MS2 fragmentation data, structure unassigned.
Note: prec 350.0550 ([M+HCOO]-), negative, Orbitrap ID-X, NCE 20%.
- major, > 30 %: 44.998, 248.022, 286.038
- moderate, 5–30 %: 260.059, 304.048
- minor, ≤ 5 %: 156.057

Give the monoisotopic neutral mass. 305.0567
What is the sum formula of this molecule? C14H12ClN3O3
What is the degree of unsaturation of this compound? 10
Class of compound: Azolidines / Imidazolidines
Which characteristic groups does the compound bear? imide, alcohol, nitrile, urea, benzene ring, pyrrolidine, aryl chloride
Suggested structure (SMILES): Cc1c(N2C(=O)C3C(O)CCN3C2=O)ccc(C#N)c1Cl
